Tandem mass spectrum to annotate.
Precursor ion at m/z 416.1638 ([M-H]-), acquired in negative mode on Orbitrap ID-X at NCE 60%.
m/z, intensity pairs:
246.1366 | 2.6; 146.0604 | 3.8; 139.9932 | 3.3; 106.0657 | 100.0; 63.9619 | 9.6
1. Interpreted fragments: 146.0604 C9H8NO-, 106.0657 C7H8N-, 63.9619 O2S-
2. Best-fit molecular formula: C21H27N3O4S
3. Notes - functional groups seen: amide; tertiary amine; aniline nitrogen; sulfonamide; benzene ring; morpholine
4. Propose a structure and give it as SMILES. CC1CN(CCNC(=O)c2cccc(S(=O)(=O)N(C)c3ccccc3)c2)CCO1
